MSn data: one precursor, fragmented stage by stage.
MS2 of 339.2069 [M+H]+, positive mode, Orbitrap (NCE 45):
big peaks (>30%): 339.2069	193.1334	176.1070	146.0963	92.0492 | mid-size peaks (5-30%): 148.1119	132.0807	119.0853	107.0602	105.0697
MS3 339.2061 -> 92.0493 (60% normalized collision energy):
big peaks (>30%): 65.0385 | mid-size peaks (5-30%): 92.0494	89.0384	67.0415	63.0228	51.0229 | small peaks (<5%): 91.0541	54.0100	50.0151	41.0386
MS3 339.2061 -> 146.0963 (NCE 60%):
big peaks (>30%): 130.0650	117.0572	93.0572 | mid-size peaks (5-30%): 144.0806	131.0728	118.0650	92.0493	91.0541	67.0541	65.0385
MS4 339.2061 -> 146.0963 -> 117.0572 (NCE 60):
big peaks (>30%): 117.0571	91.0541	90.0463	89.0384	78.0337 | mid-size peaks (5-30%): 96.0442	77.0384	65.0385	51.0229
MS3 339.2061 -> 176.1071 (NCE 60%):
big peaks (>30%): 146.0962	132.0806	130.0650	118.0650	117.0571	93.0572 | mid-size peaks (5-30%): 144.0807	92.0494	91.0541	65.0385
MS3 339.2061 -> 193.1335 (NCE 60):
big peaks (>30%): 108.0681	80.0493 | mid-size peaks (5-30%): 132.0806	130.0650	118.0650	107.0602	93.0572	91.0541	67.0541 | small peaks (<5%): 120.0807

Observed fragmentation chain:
C21H27N2O2+ -(C15H21NO2)-> C6H6N+
C21H27N2O2+ -(C11H15NO2)-> C10H12N+ -(C2H5)-> C8H7N+
C21H27N2O2+ -(C10H13NO)-> C11H14NO+
C21H27N2O2+ -(C10H10O)-> C11H17N2O+
Question: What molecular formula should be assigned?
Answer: C21H26N2O2
Question: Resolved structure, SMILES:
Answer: Cc1ccccc1CCC(=O)NC(c1cccnc1)C1CCOCC1
